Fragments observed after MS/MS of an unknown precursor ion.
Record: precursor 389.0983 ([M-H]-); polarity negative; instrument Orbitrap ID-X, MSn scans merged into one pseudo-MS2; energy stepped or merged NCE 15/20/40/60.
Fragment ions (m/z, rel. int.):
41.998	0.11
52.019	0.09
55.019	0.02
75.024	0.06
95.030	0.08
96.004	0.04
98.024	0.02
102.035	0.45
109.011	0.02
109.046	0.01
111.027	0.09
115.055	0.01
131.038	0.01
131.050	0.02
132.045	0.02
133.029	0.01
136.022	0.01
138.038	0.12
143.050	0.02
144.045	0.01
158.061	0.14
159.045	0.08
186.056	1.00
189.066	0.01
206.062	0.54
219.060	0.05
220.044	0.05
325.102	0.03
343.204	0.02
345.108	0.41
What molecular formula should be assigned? C19H19FN2O4S
What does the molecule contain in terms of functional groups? carboxylic acid; amide; benzene ring; thiophene; aryl fluoride
2D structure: C(=O)(CCC(=O)NC(C(=O)O)c1ccccc1F)N1CCc2sccc2C1
